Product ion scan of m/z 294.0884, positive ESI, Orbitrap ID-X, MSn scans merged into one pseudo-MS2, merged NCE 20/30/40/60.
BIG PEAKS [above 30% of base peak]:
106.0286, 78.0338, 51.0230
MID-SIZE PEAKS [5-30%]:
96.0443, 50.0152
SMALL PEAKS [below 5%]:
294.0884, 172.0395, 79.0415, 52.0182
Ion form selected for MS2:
[M+H]+
Calc. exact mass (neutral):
293.0800
Formulas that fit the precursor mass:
C9H17ClN5O2P (+1.0 ppm), C16H11N3O3 (+3.7 ppm), C10H13F2N3O5 (-4.1 ppm); 20 CHNOPSFCl formulas within 5 ppm
Candidate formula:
C16H11N3O3
What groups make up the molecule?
amide, benzene ring, pyridine
Compound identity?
STAT5 Inhibitor
Write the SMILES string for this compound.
O=C(NN=Cc1coc2ccccc2c1=O)c1cccnc1
